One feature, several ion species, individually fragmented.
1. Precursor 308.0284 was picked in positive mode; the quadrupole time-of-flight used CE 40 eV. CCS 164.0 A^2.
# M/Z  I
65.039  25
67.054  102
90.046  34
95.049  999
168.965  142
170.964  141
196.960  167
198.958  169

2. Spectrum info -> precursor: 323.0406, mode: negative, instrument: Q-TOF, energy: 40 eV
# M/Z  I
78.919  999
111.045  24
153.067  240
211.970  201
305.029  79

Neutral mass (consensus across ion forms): 324.0477 from 308.0284 as [M+H-NH3]+; 324.0479 from 323.0406 as [M-H]-
FORMULA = C14H17BrN2O2
FRAGMENTS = from the [M+H-NH3]+ precursor, 196.960 C8H6BrO+, 168.965 C7H6Br+, 95.049 C6H7O+, 90.046 C7H6+, 67.054 C5H7+
SMILES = Cc1cc(Br)cc(C(=O)NC2CCCC2C(N)=O)c1
